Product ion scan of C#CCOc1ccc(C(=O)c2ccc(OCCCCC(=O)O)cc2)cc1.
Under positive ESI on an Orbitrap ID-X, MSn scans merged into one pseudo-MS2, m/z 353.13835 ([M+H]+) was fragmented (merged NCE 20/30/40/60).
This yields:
{55.05406,0.25 [C4H7+] 65.03848,0.56 [C5H5+] 77.03848,0.16 [C6H5+] 83.04895,0.05 [C5H7O+] 92.02558,0.07 [C6H4O+] 95.04903,0.08 [C6H7O+] 101.05961,0.09 [C5H9O2+] 103.05407,0.30 [C8H7+] 111.04395,0.08 121.02830,1.00 [C7H5O2+] 131.04906,0.31 [C9H7O+] 159.04400,0.56 [C10H7O2+] 253.08592,0.71 [C16H13O3+] 291.10176,0.06 [C19H15O3+] 335.12753,0.54 [C21H19O4+] 353.13780,0.42 [C21H21O5+]}
